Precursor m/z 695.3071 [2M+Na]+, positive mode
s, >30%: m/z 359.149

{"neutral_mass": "336.1586", "formula": "C19H20N4O2", "precursor_ion": "C38H40N8NaO4+", "instrument": "Bruker timsTOF Pro 2", "collision_energy": "40 eV", "ccs": "249.9"}
